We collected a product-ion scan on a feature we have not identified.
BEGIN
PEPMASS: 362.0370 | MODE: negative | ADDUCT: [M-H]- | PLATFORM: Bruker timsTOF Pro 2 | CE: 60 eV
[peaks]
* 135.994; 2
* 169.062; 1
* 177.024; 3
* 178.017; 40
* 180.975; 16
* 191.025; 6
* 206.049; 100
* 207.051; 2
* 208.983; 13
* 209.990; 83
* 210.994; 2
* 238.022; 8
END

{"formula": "C16H14ClN3O3S", "smiles": "CCn1c(SCc2cc(=O)c(O)co2)nnc1-c1ccc(Cl)cc1"}
